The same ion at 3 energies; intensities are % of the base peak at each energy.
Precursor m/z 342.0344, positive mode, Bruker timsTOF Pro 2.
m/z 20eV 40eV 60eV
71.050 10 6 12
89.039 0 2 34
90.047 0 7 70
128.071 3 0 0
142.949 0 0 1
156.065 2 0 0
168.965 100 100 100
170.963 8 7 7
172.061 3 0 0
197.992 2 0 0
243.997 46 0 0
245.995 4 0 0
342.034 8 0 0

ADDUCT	[M+H]+
FRAGMENTS	243.997 C9H11BrNO2+, 168.965 C7H6Br+, 90.047 C7H6+, 89.039 C7H5+, 71.050 C4H7O+
FORMULA	C14H16BrNO4
SMILES	C(=O)(C1CCCO1)N(CC(=O)O)Cc1cccc(Br)c1
NAME	2-{N-[(3-bromophenyl)methyl]-1-[(2S)-oxolan-2-yl]formamido}acetic acid
